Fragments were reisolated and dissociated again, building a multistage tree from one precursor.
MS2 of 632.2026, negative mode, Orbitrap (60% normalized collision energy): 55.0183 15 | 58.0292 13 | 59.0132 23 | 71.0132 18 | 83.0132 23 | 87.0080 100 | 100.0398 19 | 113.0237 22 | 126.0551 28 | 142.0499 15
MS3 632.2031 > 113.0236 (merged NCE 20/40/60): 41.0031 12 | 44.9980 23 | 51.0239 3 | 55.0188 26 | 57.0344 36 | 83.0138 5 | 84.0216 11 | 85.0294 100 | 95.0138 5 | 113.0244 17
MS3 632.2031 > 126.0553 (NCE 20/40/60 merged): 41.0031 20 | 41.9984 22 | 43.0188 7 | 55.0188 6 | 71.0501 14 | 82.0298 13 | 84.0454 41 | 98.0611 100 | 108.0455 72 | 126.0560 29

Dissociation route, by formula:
C23H38NO19- -(C18H33NO16)-> C5H5O3-
C23H38NO19- -(C17H30O17)-> C6H8NO2-
- Which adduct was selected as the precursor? [M-H]-
- What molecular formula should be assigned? C23H39NO19
- Which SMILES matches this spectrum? CC(=O)NC1C(O)CC(OC2C(O)C(CO)OC(OC(C(O)CO)C(O)C(O)C=O)C2O)(C(=O)O)OC1C(O)C(O)CO
- So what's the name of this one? 3'-Sialyllactose
